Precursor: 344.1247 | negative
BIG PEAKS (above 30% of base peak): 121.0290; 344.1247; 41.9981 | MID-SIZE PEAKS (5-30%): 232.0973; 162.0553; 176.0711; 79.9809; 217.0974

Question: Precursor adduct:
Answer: [M-H]-
Question: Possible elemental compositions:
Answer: C17H19N3O5 (-1.4 ppm), C9H21ClFN7O4 (-2.3 ppm), C18H23N3S2 (-4.0 ppm), C11H24ClN3O7 (+4.9 ppm); 31 CHNOPSFCl formulas within 5 ppm
Question: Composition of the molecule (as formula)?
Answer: C17H19N3O5
Question: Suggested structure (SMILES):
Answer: CC1(c2cccc(C(=O)N3CC4COCC(C3)O4)c2)NC(=O)NC1=O
Question: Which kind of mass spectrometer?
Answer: Orbitrap ID-X
Question: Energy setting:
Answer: NCE 45%
